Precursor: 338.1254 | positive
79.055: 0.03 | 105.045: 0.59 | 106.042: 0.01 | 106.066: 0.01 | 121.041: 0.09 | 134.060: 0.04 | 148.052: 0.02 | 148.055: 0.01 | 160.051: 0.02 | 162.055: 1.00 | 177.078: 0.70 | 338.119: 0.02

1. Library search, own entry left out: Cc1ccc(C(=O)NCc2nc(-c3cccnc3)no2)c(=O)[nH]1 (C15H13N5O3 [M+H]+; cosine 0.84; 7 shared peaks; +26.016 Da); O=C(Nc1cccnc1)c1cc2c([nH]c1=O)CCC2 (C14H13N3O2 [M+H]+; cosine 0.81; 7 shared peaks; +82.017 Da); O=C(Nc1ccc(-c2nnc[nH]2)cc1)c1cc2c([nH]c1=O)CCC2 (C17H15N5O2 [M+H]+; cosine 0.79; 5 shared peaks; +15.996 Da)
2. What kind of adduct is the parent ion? [M+H]+
3. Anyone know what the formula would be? C17H15N5O3
4. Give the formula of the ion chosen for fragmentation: C17H16N5O3+
5. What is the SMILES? O=C(NCc1nc(-c2ccncc2)no1)c1cc2c([nH]c1=O)CCC2
6. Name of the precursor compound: 2-oxo-N-{[3-(pyridin-4-yl)-1,2,4-oxadiazol-5-yl]methyl}-1H,2H,5H,6H,7H-cyclopenta[b]pyridine-3-carboxamide
7. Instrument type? Bruker timsTOF Pro 2
8. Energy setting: 40 eV
9. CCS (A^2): 194.0
